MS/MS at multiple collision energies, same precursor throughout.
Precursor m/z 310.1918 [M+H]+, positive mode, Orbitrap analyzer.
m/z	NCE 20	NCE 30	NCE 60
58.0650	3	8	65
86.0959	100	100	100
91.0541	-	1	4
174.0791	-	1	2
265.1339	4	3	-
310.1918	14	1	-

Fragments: 86.0959 C5H12N+, 58.0650 C3H8N+
Formula: C19H23N3O
Class: Organoheterocyclic compounds > Benzopyrazoles > Indazoles
Smiles: CN(C)CCCOc1nn(Cc2ccccc2)c2ccccc12
Name: Benzydamine
